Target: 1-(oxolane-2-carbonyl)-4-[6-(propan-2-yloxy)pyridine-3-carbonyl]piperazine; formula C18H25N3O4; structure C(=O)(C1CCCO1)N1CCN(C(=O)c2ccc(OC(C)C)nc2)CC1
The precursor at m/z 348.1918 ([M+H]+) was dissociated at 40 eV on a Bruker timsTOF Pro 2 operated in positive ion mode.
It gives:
> 30 %: m/z 122.0241 [C6H4NO2+]; 185.1292 [C9H17N2O2+]
5–30 %: m/z 71.0494 [C4H7O+]; 87.0920 [C4H11N2+]; 94.0290 [C5H4NO+]; 208.1085 [C10H14N3O2+]
≤ 5 %: m/z 142.0862 [C7H12NO2+]; 157.1339 [C8H17N2O+]
Collision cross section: 186.4
